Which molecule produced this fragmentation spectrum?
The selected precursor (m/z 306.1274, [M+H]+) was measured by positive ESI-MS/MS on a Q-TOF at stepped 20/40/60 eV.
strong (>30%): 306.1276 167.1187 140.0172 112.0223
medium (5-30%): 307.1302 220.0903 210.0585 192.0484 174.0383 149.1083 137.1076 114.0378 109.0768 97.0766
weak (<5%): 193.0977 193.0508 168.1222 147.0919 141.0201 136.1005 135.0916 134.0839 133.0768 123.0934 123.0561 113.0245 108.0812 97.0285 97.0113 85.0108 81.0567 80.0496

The [M+H]+ assignment implies a neutral mass of 306.1274 - 1.0073 = 305.1201 Da.
Exam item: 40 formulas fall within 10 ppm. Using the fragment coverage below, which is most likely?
C15H19N3O2S +1.1 ppm, 91%
C12H20FN3O3S -2.7 ppm, 83%
C10H20ClN7S +3.9 ppm, 86%
C8H16FN9OS +6.1 ppm, 89%
Rather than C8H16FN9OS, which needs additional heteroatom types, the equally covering C15H19N3O2S is selected (+1.1 ppm, RDBE 8).
Top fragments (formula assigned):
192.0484 C10H10NOS+, loss of C5H10N2O
167.1187 C9H15N2O+, loss of C6H5NOS
149.1083 C9H13N2+, loss of C6H7NO2S
140.0172 C6H6NOS+, loss of C9H14N2O
114.0378 C5H8NS+, loss of C10H12N2O2
112.0223 C5H6NS+, loss of C10H14N2O2
97.0766 C5H9N2+, loss of C10H11NO2S
Fragment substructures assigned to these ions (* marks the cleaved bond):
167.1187 *C1CCOC1c1cnn(C)c1C
140.0172 *C(=O)Nc1cscc1C
114.0378 *Nc1cscc1C
112.0223 *Nc1cscc1C
Note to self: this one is Cc1cscc1NC(=O)C1CCOC1c1cnn(C)c1C, C15H19N3O2S.
